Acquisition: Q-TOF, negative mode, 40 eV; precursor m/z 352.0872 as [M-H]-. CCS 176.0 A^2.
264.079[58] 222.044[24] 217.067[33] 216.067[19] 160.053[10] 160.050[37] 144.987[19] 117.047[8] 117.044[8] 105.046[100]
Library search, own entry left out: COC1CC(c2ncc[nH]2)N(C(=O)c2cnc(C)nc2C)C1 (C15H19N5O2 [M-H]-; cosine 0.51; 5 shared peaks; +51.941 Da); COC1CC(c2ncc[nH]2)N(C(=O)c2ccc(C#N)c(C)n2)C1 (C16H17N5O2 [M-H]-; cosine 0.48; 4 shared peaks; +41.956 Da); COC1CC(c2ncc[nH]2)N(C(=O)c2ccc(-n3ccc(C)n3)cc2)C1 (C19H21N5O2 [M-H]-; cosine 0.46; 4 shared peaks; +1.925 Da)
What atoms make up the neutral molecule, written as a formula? C16H17ClFN3O3
Label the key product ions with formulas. 216.067 C12H10NO3-; 160.050 C8H6N3O-; 144.987 C6H3ClFO-; 117.044 C7H5N2-; 105.046 C6H5N2-
Proposed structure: COc1cc(Cl)c(F)c(C(=O)N2CC(OC)CC2c2ncc[nH]2)c1
